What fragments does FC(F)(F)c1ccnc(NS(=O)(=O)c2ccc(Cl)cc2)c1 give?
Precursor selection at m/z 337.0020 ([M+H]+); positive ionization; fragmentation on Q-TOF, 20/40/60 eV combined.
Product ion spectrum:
mz,intensity,formula
111.000,65,
135.030,32,
162.041,31,
174.962,28,C6H4ClO2S+
236.056,16,
271.025,28,
337.003,100,C12H9ClF3N2O2S+
CCS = 167.9
